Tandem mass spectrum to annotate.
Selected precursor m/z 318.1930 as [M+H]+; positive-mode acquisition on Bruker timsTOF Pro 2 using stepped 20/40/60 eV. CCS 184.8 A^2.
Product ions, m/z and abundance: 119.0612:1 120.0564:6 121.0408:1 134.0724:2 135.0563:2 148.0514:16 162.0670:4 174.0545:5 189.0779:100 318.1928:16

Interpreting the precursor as [M+H]+ gives M = 318.1930 - 1.0073, i.e. 317.1857 Da.
Only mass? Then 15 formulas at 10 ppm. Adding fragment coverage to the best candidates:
C16H23N5O2 +1.7 ppm, 100%
C13H24FN5O3 -1.9 ppm, 97%
C11H24ClN9 +4.4 ppm, 94%
C14H22F3N5 +9.4 ppm, 98%
Coverage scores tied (C16H23N5O2, C14H22F3N5); formula set to C16H23N5O2 (+1.7 ppm, RDBE 8).
Fragment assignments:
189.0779 C9H9N4O+, loss of C7H15NO
162.0670 C8H8N3O+, loss of C8H16N2O
148.0514 C7H6N3O+, loss of C9H18N2O
120.0564 C6H6N3+, loss of C10H18N2O2
Structural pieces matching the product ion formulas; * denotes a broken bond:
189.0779 *C(=O)c1cn(C)nc1-c1cnn(C)c1
Result: 1,1'-dimethyl-4-[2-(propan-2-yl)morpholine-4-carbonyl]-1H,1'H-3,4'-bipyrazole | C16H23N5O2 | CC(C)C1CN(C(=O)c2cn(C)nc2-c2cnn(C)c2)CCO1
